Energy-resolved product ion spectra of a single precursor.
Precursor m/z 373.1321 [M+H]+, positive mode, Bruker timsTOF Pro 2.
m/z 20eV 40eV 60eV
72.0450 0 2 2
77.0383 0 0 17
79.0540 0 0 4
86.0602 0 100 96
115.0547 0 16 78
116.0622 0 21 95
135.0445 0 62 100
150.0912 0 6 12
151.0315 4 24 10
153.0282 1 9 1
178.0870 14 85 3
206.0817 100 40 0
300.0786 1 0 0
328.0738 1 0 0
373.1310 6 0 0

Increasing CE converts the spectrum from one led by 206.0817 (C11H12NO3+) to one led by 135.0445 (C8H7O2+).
{"fragments": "206.0817 C11H12NO3+, 178.0870 C10H12NO2+, 151.0315 C9H8Cl+, 150.0912 C9H12NO+, 135.0445 C8H7O2+, 116.0622 C9H8+, 115.0547 C9H7+, 86.0602 C4H8NO+", "formula": "C20H21ClN2O3", "smiles": "CN(C)C(=O)COc1ccccc1C(=O)NC1CC1c1ccc(Cl)cc1"}
